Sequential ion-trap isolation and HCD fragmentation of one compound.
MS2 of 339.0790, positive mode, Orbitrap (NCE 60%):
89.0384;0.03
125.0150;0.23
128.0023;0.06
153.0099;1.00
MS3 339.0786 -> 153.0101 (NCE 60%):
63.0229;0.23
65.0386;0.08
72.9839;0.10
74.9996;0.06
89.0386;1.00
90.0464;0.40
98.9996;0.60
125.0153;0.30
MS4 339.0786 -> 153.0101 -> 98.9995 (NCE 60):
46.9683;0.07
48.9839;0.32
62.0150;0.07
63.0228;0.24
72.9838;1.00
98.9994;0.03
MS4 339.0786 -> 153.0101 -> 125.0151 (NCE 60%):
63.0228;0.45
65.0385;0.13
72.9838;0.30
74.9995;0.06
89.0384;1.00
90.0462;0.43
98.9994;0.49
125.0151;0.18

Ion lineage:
C13H16ClN6OS+ -(C5H10N6S)-> C8H6ClO+ -(C3H2O)-> C5H4Cl+
C13H16ClN6OS+ -(C5H10N6S)-> C8H6ClO+ -(CO)-> C7H6Cl+
1. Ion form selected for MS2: [M+H]+
2. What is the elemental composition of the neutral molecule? C13H15ClN6OS
3. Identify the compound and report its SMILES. CCCn1nnc(NC(=S)NC(=O)c2ccc(C)cc2Cl)n1
